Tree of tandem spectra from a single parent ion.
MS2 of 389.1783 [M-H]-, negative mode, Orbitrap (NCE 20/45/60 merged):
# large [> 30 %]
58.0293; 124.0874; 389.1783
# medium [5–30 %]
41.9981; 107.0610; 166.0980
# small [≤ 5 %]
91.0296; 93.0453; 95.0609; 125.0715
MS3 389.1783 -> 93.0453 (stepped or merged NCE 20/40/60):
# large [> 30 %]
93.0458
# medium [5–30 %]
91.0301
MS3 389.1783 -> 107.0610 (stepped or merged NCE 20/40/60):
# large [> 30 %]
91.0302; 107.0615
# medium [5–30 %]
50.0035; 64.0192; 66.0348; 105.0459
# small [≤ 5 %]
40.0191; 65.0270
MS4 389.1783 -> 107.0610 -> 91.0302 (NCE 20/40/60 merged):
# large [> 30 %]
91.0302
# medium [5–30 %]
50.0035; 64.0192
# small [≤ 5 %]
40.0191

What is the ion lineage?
C23H22FN4O- -(C18H17FN2O)-> C5H5N2-
C23H22FN4O- -(C17H15FN2O)-> C6H7N2- -(CH4)-> C5H3N2-
1. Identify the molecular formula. C23H23FN4O
2. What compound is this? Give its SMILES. Cn1cc(CCNC(=O)CCc2c(-c3ccccc3)[nH]c3ccc(F)cc23)cn1
3. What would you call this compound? 3-(5-fluoro-2-phenyl-1H-indol-3-yl)-N-[2-(1-methyl-1H-pyrazol-4-yl)ethyl]propanamide
